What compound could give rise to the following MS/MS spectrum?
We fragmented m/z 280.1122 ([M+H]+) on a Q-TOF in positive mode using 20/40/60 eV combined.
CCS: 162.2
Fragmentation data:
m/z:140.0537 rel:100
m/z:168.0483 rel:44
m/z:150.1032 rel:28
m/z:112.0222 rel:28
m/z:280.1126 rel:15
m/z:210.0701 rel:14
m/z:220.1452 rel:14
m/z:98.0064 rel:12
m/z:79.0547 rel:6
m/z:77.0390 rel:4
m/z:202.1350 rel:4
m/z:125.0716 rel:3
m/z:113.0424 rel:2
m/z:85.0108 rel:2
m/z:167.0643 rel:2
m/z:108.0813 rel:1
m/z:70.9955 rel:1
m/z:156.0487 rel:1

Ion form [M+H]+; neutral M computed as 280.1122 - 1.0073 = 279.1049.
24 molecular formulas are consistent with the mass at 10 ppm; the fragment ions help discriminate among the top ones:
C10H18FN3O3S -1.3 ppm, 90%
C13H17N3O2S +2.8 ppm, 100%
C11H22NO3PS -3.1 ppm, 76%
C8H18ClN7S +5.8 ppm, 92%
Final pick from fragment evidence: C13H17N3O2S, at +2.8 ppm, RDBE 7.
Fragment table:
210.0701 C9H12N3OS+, loss of C4H6O
168.0483 C8H10NOS+, loss of C5H8N2O
140.0537 C7H10NS+, loss of C6H8N2O2
112.0222 C5H6NS+, loss of C8H12N2O2
98.0064 C4H4NS+, loss of C9H14N2O2
Putative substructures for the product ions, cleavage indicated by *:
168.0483 *Cn1c2c(sc1=O)CCCC2
It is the C13H17N3O2S compound drawn as c12sc(=O)n(Cc3noc(C(C)C)n3)c1CCCC2.
